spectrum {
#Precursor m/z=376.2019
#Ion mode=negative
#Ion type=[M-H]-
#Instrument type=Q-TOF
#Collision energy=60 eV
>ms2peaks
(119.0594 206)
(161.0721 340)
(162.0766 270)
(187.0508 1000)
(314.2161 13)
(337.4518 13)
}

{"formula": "C23H27N3O2", "smiles": "CC1(C(=O)Nc2ccc3c(c2)NC(=O)CC3)CCN(Cc2ccccc2)CC1", "name": "1-benzyl-4-methyl-N-(2-oxo-1,2,3,4-tetrahydroquinolin-7-yl)piperidine-4-carboxamide"}
